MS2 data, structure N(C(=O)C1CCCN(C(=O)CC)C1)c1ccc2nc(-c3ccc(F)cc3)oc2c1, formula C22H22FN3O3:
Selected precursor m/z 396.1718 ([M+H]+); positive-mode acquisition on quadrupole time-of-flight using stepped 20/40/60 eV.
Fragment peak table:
84.0814=57.9 "C5H10N+"
112.0766=93.4 "C6H10NO+"
140.1081=38.8 "C8H14NO+"
168.1027=100.0
229.0782=33.2 "C13H10FN2O+"
230.0769=4.4
255.0579=12.1 "C14H8FN2O2+"
322.1362=21.3 "C19H17FN3O+"
323.1351=3.7
340.1463=6.4 "C19H19FN3O2+"
378.1629=10.9 "C22H21FN3O2+"
396.1720=96.2 "C22H23FN3O3+"
CCS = 200.6
